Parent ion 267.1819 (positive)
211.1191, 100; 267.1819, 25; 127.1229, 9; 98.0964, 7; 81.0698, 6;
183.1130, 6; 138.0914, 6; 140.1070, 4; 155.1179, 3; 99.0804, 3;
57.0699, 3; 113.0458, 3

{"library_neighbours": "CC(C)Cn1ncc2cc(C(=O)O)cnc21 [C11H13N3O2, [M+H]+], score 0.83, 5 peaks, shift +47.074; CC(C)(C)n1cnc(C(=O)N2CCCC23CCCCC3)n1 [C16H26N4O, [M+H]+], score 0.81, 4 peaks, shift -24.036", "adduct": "[M+H]+", "formula": "C13H22N4O2", "precursor_ion": "C13H23N4O2+", "smiles": "CC(C)(C)n1cc(C(=O)NCC2CCCCO2)nn1", "instrument": "Orbitrap ID-X", "collision_energy": "NCE 20"}
